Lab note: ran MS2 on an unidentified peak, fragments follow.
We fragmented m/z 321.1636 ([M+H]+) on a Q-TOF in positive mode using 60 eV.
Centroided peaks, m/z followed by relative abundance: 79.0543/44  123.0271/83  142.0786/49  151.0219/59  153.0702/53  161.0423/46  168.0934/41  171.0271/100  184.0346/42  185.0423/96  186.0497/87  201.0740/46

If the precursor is [M+H]+, then M = 321.1636 - 1.0073 = 320.1563 Da.
35 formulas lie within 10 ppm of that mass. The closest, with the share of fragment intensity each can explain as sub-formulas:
C17H24N2O2S +1.5 ppm, 100%
C10H21FN8OS +6.3 ppm, 94%
C13H20N8S +9.9 ppm, 92%
The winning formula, C17H24N2O2S, shows a +1.5 ppm deviation and RDBE 7.
Fragments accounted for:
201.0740 C13H13S+, loss of C4H12N2O2
186.0497 C12H10S+, loss of C5H15N2O2
185.0423 C12H9S+, loss of C5H16N2O2
171.0271 C11H7S+, loss of C6H18N2O2
161.0423 C10H9S+, loss of C7H16N2O2
151.0219 C8H7OS+, loss of C9H18N2O
123.0271 C7H7S+, loss of C10H18N2O2
Fragment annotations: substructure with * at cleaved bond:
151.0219 *Sc1ccc(C)cc1C(*)=O
123.0271 *Sc1ccc(C)cc1*
Spectrum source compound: CC(=O)NCCNC(=O)c1cc(C)ccc1SC1CCCC1, C17H24N2O2S.
